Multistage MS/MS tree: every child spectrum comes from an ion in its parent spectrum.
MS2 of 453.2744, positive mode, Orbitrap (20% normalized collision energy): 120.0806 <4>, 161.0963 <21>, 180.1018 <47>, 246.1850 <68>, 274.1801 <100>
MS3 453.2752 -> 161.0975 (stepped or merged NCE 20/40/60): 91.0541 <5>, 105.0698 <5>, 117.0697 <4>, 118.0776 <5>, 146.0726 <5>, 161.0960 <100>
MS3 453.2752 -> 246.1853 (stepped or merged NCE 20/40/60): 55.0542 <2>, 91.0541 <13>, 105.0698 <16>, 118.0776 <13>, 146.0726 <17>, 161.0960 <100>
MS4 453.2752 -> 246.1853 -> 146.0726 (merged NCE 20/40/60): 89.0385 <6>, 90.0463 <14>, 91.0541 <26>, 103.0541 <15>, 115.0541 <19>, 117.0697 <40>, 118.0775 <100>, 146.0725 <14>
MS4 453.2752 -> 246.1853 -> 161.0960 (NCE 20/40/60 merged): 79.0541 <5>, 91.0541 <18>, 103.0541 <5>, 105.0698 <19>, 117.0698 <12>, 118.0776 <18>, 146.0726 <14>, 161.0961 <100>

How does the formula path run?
C27H37N2O4+ -(C11H13NO3)-> C16H24NO+ -(C6H14N)-> C10H10O+
C27H37N2O4+ -(C11H13NO3)-> C16H24NO+ -(C5H11N)-> C11H13O+
1. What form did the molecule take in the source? [M+H]+
2. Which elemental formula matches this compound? C27H36N2O4
3. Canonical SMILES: c1(C(C)(C)C)ccc(C(=O)NC(CC(C)C)C(=O)NC(Cc2ccccc2)C(=O)OC)cc1
